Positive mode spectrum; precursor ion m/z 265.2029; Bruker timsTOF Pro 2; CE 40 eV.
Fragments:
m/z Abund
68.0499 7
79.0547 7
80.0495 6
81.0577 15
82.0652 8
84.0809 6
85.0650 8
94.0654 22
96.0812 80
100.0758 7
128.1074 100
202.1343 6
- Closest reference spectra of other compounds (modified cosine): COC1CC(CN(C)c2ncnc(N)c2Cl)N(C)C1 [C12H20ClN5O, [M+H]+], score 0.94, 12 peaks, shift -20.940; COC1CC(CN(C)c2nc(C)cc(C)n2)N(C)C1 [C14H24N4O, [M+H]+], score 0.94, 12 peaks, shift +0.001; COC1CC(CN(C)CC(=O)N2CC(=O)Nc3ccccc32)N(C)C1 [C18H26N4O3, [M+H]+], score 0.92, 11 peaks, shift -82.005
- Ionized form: [M+H]+
- Monoisotopic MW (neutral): 264.1950
- Candidate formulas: C11H25FN4O2 (-2.0 ppm), C14H24N4O (+2.3 ppm), C13H29ClN2O (-4.6 ppm), C13H28O5 (+7.4 ppm); 6 CHNOPSFCl formulas within 10 ppm
- Deduce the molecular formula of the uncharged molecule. C14H24N4O
- Enter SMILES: c1nc(N(C)CC2CC(OC)CN2C)nc(C)c1C
